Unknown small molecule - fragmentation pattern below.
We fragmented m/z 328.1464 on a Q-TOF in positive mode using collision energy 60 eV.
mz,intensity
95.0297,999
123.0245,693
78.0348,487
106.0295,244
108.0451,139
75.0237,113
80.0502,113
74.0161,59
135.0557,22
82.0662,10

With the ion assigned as [M+H]+, the free molecule has mass 328.1464 - 1.0073 = 327.1391.
Neutral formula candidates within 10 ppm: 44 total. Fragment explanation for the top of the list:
C15H19F2N3O3 -1.0 ppm, 100%
C18H18FN3O2 +2.5 ppm, 100%
C13H19ClFN7 +5.1 ppm, 100%
C11H15F2N9O +7.2 ppm, 100%
Fragment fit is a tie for C18H18FN3O2 and C15H19F2N3O3. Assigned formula C18H18FN3O2 (+2.5 ppm, RDBE 11).
Peak-by-peak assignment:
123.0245 C7H4FO+, loss of C11H15N3O
95.0297 C6H4F+, loss of C12H15N3O2
Matched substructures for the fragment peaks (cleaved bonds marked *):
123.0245 *C(=O)c1ccc(F)cc1
95.0297 *c1ccc(F)cc1
Answer: C18H18FN3O2, O=C(NC1CCN(C(=O)c2cccnc2)CC1)c1ccc(F)cc1
